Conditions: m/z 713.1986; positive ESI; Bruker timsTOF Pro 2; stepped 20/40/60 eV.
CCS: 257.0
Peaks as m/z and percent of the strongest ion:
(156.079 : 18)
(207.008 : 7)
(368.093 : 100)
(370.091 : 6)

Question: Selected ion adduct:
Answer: [2M+Na]+
Question: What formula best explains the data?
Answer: C18H19NO4S
Question: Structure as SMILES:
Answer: CN(C(=O)c1cc2c(s1)CCOC2)C(Cc1ccccc1)C(=O)O
